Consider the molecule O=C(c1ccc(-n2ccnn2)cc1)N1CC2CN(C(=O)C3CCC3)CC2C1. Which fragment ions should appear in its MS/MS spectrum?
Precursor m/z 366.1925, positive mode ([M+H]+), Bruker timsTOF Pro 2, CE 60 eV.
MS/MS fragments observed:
Product m/z: 74.0162, 75.0240, 76.0319, 89.0396, 90.0345, 104.0267, 116.0505, 144.0455
Abund: 3, 22, 5, 67, 2, 43, 100, 79
CCS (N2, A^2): 190.6
